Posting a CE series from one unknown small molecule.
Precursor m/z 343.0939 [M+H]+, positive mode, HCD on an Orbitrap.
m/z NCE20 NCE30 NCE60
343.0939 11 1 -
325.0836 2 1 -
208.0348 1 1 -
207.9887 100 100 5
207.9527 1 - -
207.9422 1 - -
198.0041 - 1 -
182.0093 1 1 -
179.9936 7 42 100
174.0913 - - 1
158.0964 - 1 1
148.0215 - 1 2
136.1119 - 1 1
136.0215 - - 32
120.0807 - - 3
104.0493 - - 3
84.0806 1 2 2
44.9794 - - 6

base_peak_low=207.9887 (C9H6NOS2+); base_peak_high=179.9936 (C8H6NS2+)
Top-ranked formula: C18H18N2OS2. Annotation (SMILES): CCc1cccc(C)c1NC(=O)CSc1nc2ccccc2s1.
